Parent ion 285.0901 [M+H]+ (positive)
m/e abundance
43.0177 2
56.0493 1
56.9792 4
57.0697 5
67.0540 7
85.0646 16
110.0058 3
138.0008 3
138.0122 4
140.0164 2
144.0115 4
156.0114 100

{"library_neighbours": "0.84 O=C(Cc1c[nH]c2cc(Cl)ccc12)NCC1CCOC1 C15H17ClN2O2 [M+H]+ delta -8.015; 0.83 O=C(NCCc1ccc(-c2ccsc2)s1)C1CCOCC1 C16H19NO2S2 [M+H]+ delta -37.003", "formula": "C12H16N2O4S", "precursor_ion": "C12H17N2O4S+", "groups": "carboxylic acid, amide, thiazole", "smiles": "O=C(O)c1csc(CCNC(=O)C2CCCCO2)n1", "instrument": "Orbitrap ID-X", "collision_energy": "NCE 60%"}
